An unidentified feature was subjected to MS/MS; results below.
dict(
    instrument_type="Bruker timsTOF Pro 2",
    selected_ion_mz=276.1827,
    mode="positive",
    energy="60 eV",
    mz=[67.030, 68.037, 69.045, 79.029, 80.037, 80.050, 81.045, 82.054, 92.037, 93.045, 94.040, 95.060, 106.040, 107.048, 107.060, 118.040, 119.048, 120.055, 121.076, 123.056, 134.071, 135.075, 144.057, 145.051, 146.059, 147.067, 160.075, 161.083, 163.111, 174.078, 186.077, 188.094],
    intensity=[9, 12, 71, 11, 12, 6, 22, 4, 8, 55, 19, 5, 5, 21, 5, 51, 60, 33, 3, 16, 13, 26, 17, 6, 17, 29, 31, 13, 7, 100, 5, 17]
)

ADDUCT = [M+H]+
FORMULA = C14H21N5O
SMILES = COCCN(CC(C)C)c1cc(-n2ccnc2)ncn1
